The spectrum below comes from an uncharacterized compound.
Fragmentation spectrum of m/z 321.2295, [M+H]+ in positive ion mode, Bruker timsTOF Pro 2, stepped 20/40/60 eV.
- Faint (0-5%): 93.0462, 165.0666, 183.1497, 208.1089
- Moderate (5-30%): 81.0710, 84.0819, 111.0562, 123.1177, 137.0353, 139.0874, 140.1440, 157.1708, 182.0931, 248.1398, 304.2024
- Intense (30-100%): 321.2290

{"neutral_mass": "320.2212", "precursor_ion": "C17H29N4O2+", "fragments": "248.1398 C13H18N3O2+; 157.1708 C9H21N2+; 123.1177 C9H15+; 111.0562 C5H7N2O+; 84.0819 C5H10N+", "diagnostic_ions": "84.0819 = tetrahydropyridinium (piperidine type)", "formula": "C17H28N4O2", "rdbe": "6", "groups": "secondary amine, urea, pyridine, piperidine", "smiles": "CCOc1ncccc1NC(=O)NC1CC(C)(C)NC(C)(C)C1"}
